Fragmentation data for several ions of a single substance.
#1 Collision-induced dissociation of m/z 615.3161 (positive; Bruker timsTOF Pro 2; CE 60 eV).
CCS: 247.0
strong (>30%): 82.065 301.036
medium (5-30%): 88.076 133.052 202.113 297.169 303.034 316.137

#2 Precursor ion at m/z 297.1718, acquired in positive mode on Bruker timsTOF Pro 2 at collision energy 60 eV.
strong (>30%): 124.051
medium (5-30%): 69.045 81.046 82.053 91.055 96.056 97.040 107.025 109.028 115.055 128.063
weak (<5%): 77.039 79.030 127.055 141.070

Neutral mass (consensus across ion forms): 296.1634 from 615.3161 as [2M+Na]+; 296.1645 from 297.1718 as [M+H]+
Based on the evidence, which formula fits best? C17H20N4O. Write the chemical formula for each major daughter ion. from the [2M+Na]+ precursor, 133.052 C6H5N4+, 82.065 C5H8N+. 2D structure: Cn1cc(NC(=O)N2CC3(CCC3)C2c2ccccc2)cn1.
